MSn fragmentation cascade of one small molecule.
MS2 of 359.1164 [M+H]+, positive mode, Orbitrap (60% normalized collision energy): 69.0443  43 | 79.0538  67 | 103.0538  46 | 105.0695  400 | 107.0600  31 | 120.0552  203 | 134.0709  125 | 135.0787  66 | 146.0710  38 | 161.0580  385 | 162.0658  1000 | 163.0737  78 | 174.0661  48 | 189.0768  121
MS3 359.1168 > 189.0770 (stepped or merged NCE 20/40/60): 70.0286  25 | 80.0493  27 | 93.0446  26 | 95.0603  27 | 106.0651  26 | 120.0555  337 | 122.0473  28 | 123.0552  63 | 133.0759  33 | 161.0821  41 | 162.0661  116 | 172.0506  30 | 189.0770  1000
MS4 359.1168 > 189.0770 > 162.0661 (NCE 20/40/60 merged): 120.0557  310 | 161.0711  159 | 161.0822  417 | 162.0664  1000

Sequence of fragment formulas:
C17H19N4O3S+ -(C8H10O2S)-> C9H9N4O+ -(CHN)-> C8H8N3O+
Formula	C17H18N4O3S
Smiles	CCc1ccccc1S(=O)(=O)N1CCc2nc3cc[nH]n3c(=O)c2C1
